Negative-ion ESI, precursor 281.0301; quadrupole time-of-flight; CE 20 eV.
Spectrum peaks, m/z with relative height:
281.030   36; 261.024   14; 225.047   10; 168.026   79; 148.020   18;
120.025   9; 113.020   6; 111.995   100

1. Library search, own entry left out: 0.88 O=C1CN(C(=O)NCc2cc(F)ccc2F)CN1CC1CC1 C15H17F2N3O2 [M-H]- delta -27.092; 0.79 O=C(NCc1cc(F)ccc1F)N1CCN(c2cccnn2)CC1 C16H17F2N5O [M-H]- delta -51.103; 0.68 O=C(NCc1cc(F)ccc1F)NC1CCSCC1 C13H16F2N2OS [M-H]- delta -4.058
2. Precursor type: [M-H]-
3. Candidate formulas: C13H9ClF2N2O (+0.8 ppm), C15H13Cl2F (-1.6 ppm), C13H11FO4S (+4.1 ppm); 49 CHNOPSFCl formulas within 10 ppm
4. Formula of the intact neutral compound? C13H9ClF2N2O
5. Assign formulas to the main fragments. 261.024 C13H7ClFN2O-, 225.047 C13H6FN2O-, 168.026 C8H4F2NO-, 148.020 C8H3FNO-, 120.025 C7H3FN-, 113.020 C6H3F2-, 111.995 C5H3ClN-
6. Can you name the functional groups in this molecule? amide; benzene ring; pyridine; aryl fluoride; aryl chloride
7. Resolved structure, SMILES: O=C(NCc1ccc(F)cc1F)c1ccncc1Cl
